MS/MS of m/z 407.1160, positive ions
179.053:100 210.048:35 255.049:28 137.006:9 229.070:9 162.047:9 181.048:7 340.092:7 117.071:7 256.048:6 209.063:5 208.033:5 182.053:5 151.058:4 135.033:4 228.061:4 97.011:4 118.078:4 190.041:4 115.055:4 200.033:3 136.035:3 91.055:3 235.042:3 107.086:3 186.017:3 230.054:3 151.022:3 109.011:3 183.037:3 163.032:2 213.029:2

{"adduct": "[M+H]+", "neutral_mass": "406.1075", "formula": "C19H17F3N4OS", "fragments": "255.049 C10H6F3N4O+, 229.070 C9H8F3N4+, 209.063 C9H7F2N4+, 137.006 C7H5OS+", "smiles": "CC1CCc2sc(C(=O)Nc3ccc(-n4cncn4)cc3C(F)(F)F)cc2C1", "instrument": "Bruker timsTOF Pro 2", "collision_energy": "60 eV", "ccs": "207.7"}
